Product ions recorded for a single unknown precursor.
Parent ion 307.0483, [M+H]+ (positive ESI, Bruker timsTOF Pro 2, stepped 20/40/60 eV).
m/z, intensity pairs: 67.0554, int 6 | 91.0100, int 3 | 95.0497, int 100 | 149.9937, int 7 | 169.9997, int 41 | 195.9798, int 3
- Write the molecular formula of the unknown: C10H9F3N4O2S
- What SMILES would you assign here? CC(NC(=O)Nc1nnc(C(F)(F)F)s1)c1ccco1
